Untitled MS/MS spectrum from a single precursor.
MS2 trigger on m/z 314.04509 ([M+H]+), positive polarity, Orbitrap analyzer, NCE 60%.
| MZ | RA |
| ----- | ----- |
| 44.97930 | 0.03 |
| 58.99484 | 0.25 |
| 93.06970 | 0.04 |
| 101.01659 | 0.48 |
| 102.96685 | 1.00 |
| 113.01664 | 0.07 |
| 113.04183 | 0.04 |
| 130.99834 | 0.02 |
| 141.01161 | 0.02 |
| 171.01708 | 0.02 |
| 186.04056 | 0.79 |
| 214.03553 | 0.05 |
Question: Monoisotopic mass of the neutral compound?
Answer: 313.0377
Question: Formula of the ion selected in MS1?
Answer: C12H16N3OS3+
Question: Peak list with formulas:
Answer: 214.03553 C9H12NOS2+, 186.04056 C8H12NS2+, 113.01664 C4H5N2S+, 101.01659 C3H5N2S+, 58.99484 C2H3S+
Question: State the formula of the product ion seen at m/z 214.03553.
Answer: C9H12NOS2+
Question: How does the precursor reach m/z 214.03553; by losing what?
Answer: C3H4N2S
Question: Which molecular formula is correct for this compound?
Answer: C12H15N3OS3
Question: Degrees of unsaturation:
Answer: 7
Question: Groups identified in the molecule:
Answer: amide, thioether, thiazole
Question: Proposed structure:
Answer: s1ccnc1NC(=O)CSc1nc(C(C)(C)C)cs1
